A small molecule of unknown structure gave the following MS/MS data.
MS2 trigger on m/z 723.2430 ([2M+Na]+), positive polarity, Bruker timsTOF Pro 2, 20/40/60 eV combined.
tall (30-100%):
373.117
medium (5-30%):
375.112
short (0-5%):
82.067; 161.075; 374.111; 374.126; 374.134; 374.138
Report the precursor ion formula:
C30H38Cl2N12NaO4+
Top-ranked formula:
C15H19ClN6O2
Molecular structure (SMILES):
COC1CN(c2ncc(C(=O)N(C)C)cc2Cl)CC1c1c[nH]nn1
